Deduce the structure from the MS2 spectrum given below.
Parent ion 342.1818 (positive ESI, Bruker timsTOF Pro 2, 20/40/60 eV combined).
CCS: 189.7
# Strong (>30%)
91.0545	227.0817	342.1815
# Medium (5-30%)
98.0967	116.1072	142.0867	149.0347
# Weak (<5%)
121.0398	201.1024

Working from [M+H]+: M = 342.1818 - 1.0073 = 341.1745 Da.
40 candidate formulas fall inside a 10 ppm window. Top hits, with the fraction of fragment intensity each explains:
C16H24FN3O4 -1.6 ppm, 80%
C19H23N3O3 +1.7 ppm, 100%
C14H24ClN7O +4.2 ppm, 82%
C13H24N7O2P +4.7 ppm, 82%
C12H20FN9O2 +6.2 ppm, 100%
Tied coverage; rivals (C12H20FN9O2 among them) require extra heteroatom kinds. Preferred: C19H23N3O3, +1.7 ppm, RDBE 10.
Fragment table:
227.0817 C13H11N2O2+, loss of C6H13NO
201.1024 C12H13N2O+, loss of C7H11NO2
149.0347 C7H5N2O2+, loss of C12H19NO
142.0867 C7H12NO2+, loss of C12H12N2O
121.0398 C6H5N2O+, loss of C13H19NO2
116.1072 C6H14NO+, loss of C13H10N2O2
98.0967 C6H12N+, loss of C13H12N2O3
91.0545 C7H7+, loss of C12H17N3O3; benzyl/tropylium
Substructures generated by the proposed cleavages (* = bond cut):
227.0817 *C(=O)Nc1ccnc(OCc2ccccc2)c1
201.1024 *Nc1ccnc(OCc2ccccc2)c1
149.0347 *COc1cc(NC(*)=O)ccn1
142.0867 *C(=O)N1CCC(C(C)O)C1
Structure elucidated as c1ccccc1COc1cc(NC(=O)N2CCC(C(C)O)C2)ccn1; its formula is C19H23N3O3.
